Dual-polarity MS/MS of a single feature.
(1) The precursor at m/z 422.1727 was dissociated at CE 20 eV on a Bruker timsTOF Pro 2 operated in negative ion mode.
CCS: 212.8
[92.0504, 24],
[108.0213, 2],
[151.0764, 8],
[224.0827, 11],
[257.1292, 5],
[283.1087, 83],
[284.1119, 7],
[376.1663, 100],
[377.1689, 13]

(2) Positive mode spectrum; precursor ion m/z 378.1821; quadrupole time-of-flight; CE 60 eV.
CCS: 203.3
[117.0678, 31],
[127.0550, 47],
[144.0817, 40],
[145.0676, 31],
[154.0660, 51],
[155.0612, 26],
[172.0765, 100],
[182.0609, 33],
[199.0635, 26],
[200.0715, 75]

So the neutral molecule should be 377.1745 from 422.1727 as [M+HCOO]-; 377.1748 from 378.1821 as [M+H]+.
Formula:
C22H23N3O3
Which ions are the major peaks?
from the [M+H]+ precursor, 200.0715 C12H10NO2+; 182.0609 C12H8NO+; 172.0765 C11H10NO+; 154.0660 C11H8N+; 144.0817 C10H10N+
Which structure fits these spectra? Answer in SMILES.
CCCOc1ccc(Oc2ncccc2CNC(=O)Nc2ccccc2)cc1
Library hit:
1-phenyl-3-{[2-(4-propoxyphenoxy)pyridin-3-yl]methyl}urea
